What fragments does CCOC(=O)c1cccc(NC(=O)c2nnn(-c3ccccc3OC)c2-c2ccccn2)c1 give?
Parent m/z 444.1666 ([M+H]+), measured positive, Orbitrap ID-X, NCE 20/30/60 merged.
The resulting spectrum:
<peaks>
444.1661; 0.57 [C24H22N5O4+]
293.0922; 0.11
279.0877; 1.00 [C15H11N4O2+]
251.0813; 0.83
236.0579; 0.69
225.1021; 0.14
223.0866; 0.23
220.0630; 0.09
211.0865; 0.07
210.0787; 0.13
208.0629; 0.13
195.0914; 0.12
193.0757; 0.24
192.0677; 0.07
180.0679; 0.30
104.0491; 0.05 [C7H6N+]
</peaks>
